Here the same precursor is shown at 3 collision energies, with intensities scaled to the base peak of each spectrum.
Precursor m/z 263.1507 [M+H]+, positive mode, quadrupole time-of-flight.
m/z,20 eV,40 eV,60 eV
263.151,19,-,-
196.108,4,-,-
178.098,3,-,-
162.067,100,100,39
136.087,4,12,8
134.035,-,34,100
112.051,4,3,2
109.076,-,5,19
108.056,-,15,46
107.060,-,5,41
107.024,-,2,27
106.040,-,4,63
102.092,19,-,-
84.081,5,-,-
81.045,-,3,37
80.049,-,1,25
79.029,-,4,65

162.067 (C8H8N3O+) dominates at low energy and 134.035 (C6H4N3O+) at high energy.
fragments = 162.067 C8H8N3O+; 136.087 C7H10N3+; 134.035 C6H4N3O+; 109.076 C6H9N2+; 108.056 C5H6N3+; 107.060 C6H7N2+; 107.024 C5H3N2O+; 106.040 C5H4N3+
formula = C13H18N4O2
smiles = O=C(NCC1(CO)CC1)Nc1cnc(C2CC2)nc1
